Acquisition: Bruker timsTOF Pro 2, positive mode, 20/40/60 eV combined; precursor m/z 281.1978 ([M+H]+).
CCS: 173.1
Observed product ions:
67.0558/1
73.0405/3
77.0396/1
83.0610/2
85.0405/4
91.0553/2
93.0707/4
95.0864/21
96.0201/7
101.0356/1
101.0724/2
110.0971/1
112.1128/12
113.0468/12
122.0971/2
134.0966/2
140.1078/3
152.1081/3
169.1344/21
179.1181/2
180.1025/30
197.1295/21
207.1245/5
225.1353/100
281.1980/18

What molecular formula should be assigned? C14H24N4O2. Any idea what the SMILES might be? CC(C)(C)n1cc(C(=O)NC(CO)C2CCCC2)nn1.
